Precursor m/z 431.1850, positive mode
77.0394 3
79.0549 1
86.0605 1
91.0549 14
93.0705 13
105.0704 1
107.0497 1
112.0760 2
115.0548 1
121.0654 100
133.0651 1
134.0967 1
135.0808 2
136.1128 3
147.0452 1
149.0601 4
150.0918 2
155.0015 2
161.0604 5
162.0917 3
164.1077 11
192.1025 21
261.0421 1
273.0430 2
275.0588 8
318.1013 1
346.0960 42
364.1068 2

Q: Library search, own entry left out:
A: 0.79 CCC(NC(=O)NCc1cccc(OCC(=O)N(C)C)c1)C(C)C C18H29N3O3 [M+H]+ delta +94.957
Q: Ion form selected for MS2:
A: [M+H]+
Q: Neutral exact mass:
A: 430.1772
Q: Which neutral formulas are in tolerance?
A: C16H30F3N4O2PS (-0.5 ppm), C22H27ClN4O3 (+1.3 ppm), C20H31FN2O3S2 (+4.0 ppm), C15H32ClN4O6P (+6.8 ppm), C13H28F2N8O2S2 (+7.6 ppm); 165 CHNOPSFCl formulas within 10 ppm
Q: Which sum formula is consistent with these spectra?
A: C22H27ClN4O3
Q: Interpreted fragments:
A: 346.0960 C17H17ClN3O3+; 192.1025 C11H14NO2+; 121.0654 C8H9O+; 93.0705 C7H9+; 91.0549 C7H7+
Q: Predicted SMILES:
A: CN(C)C(=O)COc1cccc(CNc2ncc(C(=O)N3CCCCC3)cc2Cl)c1
Q: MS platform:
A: Bruker timsTOF Pro 2
Q: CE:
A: 40 eV
Q: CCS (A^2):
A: 199.8
